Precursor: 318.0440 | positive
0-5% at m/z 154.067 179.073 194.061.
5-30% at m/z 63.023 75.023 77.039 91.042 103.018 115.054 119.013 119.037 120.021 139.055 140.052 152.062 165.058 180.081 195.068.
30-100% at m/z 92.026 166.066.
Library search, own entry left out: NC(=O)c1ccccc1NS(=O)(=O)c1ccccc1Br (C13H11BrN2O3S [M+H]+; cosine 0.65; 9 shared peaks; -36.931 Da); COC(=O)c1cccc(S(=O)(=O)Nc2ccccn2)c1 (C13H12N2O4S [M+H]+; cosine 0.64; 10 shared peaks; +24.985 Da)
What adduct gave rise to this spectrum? [M+H-NH3]+
What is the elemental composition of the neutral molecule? C15H14N2O5S
Assign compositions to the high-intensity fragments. 119.037 C7H5NO+; 92.026 C6H4O+; 91.042 C6H5N+
Fragment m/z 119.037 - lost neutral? C8H7O4S
Give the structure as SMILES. COC(=O)c1ccc(S(=O)(=O)Nc2ccccc2C(N)=O)cc1
Instrument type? Bruker timsTOF Pro 2
Energy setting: 60 eV
Collision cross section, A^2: 168.5
